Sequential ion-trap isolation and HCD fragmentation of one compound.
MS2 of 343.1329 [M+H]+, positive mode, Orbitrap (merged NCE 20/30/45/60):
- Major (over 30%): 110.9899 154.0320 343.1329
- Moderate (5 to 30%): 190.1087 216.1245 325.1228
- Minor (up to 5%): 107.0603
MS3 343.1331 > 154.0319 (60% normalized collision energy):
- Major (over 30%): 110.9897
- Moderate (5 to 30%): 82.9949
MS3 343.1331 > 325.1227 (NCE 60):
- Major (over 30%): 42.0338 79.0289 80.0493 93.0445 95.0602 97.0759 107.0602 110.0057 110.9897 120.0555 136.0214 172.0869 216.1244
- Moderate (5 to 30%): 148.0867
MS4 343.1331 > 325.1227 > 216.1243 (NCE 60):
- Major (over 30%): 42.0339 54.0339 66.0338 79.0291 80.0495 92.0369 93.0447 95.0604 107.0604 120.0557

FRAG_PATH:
C16H19N6OS+ -(C9H11N5)-> C7H8NOS+
C16H19N6OS+ -(H2O)-> C16H17N6S+ -(C5H3NS)-> C11H14N5+
Formula: C16H18N6OS
Smiles: Cc1cc(C)n(-c2ccc(NCCNC(=O)c3cccs3)nn2)n1
